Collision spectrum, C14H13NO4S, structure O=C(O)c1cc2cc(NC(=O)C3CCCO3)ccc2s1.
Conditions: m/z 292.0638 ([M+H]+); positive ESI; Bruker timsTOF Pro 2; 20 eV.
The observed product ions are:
71.050;90 "C4H7O+", 141.069;13, 176.019;8
194.027;100 "C9H8NO2S+", 274.053;11 "C14H12NO3S+", 292.065;43 "C14H14NO4S+"
